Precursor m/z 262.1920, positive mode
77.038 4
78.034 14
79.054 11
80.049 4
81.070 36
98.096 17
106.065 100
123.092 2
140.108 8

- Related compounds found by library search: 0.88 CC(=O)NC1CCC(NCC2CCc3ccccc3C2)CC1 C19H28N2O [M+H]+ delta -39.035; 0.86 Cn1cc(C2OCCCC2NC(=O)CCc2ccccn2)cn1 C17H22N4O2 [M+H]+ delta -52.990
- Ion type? [M+H]+
- Candidate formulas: C12H24FN3O2 (-2.0 ppm), C15H23N3O (+2.3 ppm), C13H28NO2P (-4.0 ppm); 5 CHNOPSFCl formulas within 10 ppm
- What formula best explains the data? C15H23N3O
- Assign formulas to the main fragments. 140.108 C8H14NO+, 106.065 C7H8N+, 98.096 C6H12N+, 81.070 C6H9+, 80.049 C5H6N+, 79.054 C6H7+, 78.034 C5H4N+, 77.038 C6H5+
- Predicted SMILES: CC(=O)NC1CCC(NC(C)c2ccccn2)CC1
- MS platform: Bruker timsTOF Pro 2
- CE: 40 eV
- Collision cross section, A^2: 166.1
